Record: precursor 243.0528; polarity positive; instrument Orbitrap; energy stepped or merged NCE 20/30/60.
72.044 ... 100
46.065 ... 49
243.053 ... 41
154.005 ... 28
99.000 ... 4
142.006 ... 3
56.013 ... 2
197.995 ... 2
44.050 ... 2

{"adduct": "[M+H]+", "formula": "C10H11ClN2O3", "groups": "carboxylic acid, urea, benzene ring, aryl chloride", "smiles": "CN(C)C(=O)Nc1ccc(C(=O)O)c(Cl)c1"}
